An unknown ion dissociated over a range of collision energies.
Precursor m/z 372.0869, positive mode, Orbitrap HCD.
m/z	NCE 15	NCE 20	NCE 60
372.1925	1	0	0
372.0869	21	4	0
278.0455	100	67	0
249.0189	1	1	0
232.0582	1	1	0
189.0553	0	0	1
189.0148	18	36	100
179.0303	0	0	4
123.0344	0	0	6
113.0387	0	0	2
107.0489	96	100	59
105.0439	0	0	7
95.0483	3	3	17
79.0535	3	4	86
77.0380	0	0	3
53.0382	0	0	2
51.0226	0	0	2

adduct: [M+H]+
formula: C17H16F3NO3S
smiles: O=C(c1cccc(OC(F)(F)F)c1)N1CCSC(c2ccco2)CC1
